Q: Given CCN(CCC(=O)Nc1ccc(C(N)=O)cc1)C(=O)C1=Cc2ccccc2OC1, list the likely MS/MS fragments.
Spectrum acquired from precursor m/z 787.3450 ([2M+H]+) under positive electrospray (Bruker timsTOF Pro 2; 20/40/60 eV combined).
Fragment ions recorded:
- 159.045 (1000) (C10H7O2+)
- 161.071 (46) (C9H9N2O+)
- 216.101 (36) (C13H14NO2+)
- 258.113 (918) (C15H16NO3+)
- 394.178 (960) (C22H24N3O4+)
Ion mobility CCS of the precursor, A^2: 270.7
